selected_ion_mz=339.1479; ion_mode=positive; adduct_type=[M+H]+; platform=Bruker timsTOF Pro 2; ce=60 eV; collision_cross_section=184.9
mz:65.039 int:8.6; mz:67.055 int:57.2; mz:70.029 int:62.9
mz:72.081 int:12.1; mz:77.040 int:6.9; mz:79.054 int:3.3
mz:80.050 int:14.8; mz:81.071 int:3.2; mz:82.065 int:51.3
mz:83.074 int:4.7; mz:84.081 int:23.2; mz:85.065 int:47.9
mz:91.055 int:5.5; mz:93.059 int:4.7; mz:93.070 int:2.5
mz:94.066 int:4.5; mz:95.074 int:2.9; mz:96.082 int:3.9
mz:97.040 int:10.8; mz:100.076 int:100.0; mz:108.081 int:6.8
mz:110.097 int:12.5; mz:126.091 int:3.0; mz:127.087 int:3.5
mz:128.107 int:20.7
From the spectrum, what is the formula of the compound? C17H23ClN2O3
What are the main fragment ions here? 128.107 C7H14NO+; 100.076 C5H10NO+; 85.065 C5H9O+; 84.081 C5H10N+; 82.065 C5H8N+; 80.050 C5H6N+; 70.029 C3H4NO+; 67.055 C5H7+
Key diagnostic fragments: 100.076 = methylene-morpholinium
Canonical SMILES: C1N(C(=O)NCC(C)Oc2ccc(Cl)cc2)CCOC12CCC2
